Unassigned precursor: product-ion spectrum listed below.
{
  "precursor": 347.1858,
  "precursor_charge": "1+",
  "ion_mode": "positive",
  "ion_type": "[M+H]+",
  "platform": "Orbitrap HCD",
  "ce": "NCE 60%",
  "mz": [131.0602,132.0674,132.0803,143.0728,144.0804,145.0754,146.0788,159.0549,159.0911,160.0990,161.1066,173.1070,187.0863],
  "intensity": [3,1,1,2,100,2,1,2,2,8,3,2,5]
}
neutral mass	346.1794
formula	C21H22N4O
smiles	CCn1cc(NC(=O)NCc2ccc3[nH]c(C)cc3c2)c2ccccc21
